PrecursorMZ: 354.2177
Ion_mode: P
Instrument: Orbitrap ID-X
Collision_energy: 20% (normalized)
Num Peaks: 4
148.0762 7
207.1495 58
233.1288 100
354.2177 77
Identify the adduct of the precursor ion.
[M+H]+
Mass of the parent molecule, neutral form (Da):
353.2103
Possible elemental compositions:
C21H27N3O2 (+0.3 ppm), C18H28FN3O3 (-3.0 ppm), C19H32NO3P (-4.4 ppm); 16 CHNOPSFCl formulas within 5 ppm
What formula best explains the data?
C21H27N3O2
What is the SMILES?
COc1ccccc1N1CCC(CNC(=O)c2cc3c([nH]2)CCCC3)C1
